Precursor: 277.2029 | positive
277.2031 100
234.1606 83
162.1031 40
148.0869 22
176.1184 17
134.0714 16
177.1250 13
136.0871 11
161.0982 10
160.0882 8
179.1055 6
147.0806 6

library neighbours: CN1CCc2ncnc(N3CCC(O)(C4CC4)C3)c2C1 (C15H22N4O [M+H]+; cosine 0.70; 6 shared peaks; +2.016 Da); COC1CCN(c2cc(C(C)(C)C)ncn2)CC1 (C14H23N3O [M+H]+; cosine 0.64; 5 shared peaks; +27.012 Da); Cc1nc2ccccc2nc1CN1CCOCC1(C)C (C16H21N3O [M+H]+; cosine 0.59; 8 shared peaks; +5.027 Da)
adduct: [M+H]+
candidate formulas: C15H24N4O (+2.2 ppm), C13H29N2O2P (-3.8 ppm), C15H32S2 (+3.9 ppm), C14H29ClN2O (-4.4 ppm), C12H28N4OS (-10.0 ppm); 8 CHNOPSFCl formulas within 10 ppm
formula: C15H24N4O
fragments: 234.1606 C13H20N3O+, 179.1055 C9H13N3O+, 176.1184 C10H14N3+, 162.1031 C9H12N3+, 160.0882 C9H10N3+, 148.0869 C8H10N3+, 136.0871 C7H10N3+, 134.0714 C7H8N3+
smiles: CC1CN(c2ncnc3c2CN(C)CC3)CC(C)(C)O1
instrument: Bruker timsTOF Pro 2
collision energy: stepped 20/40/60 eV
ccs: 167.6
